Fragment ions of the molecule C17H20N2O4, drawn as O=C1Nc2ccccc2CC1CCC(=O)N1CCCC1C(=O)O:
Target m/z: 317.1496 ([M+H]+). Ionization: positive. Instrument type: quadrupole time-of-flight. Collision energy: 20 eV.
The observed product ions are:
abundant (>30%): 202.0844
less abundant (5-30%): 158.0602, 202.0927
low abundance (<5%): 129.1667, 87.0118
CCS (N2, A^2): 171.9
